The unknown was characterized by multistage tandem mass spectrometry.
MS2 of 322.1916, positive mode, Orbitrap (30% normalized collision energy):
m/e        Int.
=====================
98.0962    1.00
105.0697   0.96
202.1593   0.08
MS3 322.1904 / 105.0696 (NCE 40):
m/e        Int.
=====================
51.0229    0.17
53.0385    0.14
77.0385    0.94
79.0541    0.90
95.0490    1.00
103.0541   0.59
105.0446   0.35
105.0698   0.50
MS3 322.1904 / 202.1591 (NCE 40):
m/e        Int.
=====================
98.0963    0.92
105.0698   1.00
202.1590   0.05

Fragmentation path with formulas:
C20H24N3O+, minus C12H15N3O gives C8H9+
C20H24N3O+, minus C6H4N2O gives C14H20N+
1. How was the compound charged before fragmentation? [M+H]+
2. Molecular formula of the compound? C20H23N3O
3. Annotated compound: 2-{[1-(1-phenylethyl)piperidin-4-yl]methoxy}pyridine-4-carbonitrile
4. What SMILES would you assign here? CC(c1ccccc1)N1CCC(COc2cc(C#N)ccn2)CC1
